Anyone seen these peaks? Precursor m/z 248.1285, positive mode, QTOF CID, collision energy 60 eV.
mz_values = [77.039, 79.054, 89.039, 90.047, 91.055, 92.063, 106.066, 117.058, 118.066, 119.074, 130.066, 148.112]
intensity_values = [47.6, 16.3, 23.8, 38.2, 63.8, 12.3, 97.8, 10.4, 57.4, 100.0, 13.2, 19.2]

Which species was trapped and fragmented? [M+H]+. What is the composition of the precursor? C14H18NO3+. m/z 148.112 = C10H14N+. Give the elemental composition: C14H17NO3. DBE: 7. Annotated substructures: carboxylic acid, lactam, benzene ring. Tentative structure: CCCc1ccc(N2CC(C(=O)O)CC2=O)cc1. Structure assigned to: 5-oxo-1-(4-propylphenyl)pyrrolidine-3-carboxylic acid.
